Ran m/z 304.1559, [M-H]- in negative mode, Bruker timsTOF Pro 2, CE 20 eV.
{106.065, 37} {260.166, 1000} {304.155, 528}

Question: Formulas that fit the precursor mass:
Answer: C17H23NO4 (+1.5 ppm), C15H25F2NOS (+2.2 ppm), C10H20F5N5 (-2.3 ppm), C12H23F4NO3 (+5.8 ppm), C10H20FN7O3 (+6.6 ppm); 18 CHNOPSFCl formulas within 10 ppm
Question: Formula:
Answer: C17H23NO4
Question: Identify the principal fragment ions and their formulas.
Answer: 260.166 C16H22NO2-; 106.065 C7H8N-
Question: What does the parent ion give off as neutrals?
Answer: CO2 (carbon dioxide) to 260.166
Question: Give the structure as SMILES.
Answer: c1c(NC(=O)CC2CCCC(OC)C2)ccc(C(=O)O)c1C
